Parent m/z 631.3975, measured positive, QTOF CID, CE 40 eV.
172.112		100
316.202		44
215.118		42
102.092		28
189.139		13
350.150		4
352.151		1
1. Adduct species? [2M+H]+
2. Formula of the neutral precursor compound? C18H25N3O2
3. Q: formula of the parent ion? C36H51N6O4+
4. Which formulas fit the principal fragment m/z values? 316.202 C18H26N3O2+, 215.118 C13H15N2O+, 189.139 C12H17N2+, 172.112 C12H14N+, 102.092 C5H12NO+
5. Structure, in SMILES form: Cc1ccc2c(CCNC(=O)NC3CCOCC3)cn(C)c2c1
6. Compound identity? 3-[2-(1,6-dimethyl-1H-indol-3-yl)ethyl]-1-(oxan-4-yl)urea
